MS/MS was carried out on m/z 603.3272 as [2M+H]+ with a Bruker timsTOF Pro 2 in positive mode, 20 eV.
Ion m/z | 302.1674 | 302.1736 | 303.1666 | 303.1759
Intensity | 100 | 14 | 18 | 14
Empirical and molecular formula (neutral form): C17H20FN3O.
